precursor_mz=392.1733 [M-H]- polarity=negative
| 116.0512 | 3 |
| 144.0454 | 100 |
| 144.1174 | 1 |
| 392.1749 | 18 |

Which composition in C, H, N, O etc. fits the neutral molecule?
C21H23N5O3
Main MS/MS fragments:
144.0454 C9H6NO-, 116.0512 C8H6N-
Detected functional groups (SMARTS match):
amide, lactam, benzene ring, pyridine, pyrazole
Tentative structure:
Cc1c(C2C(CNC(=O)c3cccc4ccc(O)nc34)CC(=O)N2C)cnn1C
Which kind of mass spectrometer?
Bruker timsTOF Pro 2
CE:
40 eV
Collision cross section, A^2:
192.7
